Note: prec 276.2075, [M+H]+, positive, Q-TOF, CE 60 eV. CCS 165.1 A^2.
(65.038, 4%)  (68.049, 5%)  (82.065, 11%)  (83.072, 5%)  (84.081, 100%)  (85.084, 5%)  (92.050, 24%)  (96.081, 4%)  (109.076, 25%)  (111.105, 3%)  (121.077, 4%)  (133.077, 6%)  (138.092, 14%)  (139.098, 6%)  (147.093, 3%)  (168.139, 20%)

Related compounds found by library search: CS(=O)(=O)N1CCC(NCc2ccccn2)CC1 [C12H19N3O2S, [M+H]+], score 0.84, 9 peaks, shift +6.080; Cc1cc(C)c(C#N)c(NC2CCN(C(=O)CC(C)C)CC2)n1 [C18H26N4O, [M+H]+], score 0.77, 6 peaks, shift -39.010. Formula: C16H25N3O. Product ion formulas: 168.139 C10H18NO+; 138.092 C8H12NO+; 109.076 C6H9N2+; 92.050 C6H6N+; 84.081 C5H10N+. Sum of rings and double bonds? 6. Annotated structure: CCC(C)C(=O)N1CCCC1CNc1cccc(C)n1.
